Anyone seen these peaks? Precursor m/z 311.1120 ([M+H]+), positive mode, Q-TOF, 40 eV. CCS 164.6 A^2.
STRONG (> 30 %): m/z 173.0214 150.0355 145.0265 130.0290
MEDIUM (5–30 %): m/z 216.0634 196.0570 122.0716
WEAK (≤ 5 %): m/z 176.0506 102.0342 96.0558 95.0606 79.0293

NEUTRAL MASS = 310.1041
PRECURSOR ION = C14H14F3N4O+
FRAGMENTS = 173.0214 C8H4F3O+; 150.0355 C8H5FNO+; 145.0265 C7H4F3+; 130.0290 C8H4NO+; 122.0716 C6H8N3+
FORMULA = C14H13F3N4O
RDBE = 9
GROUPS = amide, aniline nitrogen, benzene ring, trifluoromethyl
SMILES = c1cccc(C(F)(F)F)c1C(=O)NCCNc1cnccn1
